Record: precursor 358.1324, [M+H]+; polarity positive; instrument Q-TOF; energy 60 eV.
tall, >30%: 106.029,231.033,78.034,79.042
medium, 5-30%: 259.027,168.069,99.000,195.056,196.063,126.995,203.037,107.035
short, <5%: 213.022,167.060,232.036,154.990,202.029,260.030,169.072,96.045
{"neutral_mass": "357.1244", "formula": "C19H20ClN3O2", "rdbe": "11", "groups": "amide, benzene ring, pyridine, aryl chloride", "smiles": "c1cc(C(=O)Nc2ccc(Cl)c(C(=O)NC3CCCCC3)c2)ccn1", "name": "N-[4-chloro-3-(cyclohexylcarbamoyl)phenyl]pyridine-4-carboxamide"}
